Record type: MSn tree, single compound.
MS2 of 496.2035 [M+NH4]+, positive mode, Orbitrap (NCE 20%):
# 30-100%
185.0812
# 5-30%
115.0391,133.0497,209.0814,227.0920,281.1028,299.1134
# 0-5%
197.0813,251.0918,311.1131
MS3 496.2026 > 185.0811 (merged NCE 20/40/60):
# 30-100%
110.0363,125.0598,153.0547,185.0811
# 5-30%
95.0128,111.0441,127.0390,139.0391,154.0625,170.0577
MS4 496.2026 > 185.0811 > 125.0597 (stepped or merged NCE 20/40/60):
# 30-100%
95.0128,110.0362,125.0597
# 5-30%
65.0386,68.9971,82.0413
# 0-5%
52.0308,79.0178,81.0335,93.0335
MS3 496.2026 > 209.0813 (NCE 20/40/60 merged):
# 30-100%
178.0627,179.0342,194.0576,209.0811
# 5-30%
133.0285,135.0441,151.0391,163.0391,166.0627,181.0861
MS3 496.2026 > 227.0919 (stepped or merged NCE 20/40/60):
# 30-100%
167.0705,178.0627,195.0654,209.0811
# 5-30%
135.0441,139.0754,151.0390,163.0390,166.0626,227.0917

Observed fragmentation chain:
C20H34NO13+ -(C11H21NO9)-> C9H13O4+ -(C2H4O2)-> C7H9O2+
C20H34NO13+ -(C9H21NO9)-> C11H13O4+
C20H34NO13+ -(C9H19NO8)-> C11H15O5+
What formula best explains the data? C20H30O13. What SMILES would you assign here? COc1cc(OC2OC(COC3OCC(O)C(O)C3O)C(O)C(O)C2O)cc(OC)c1OC.
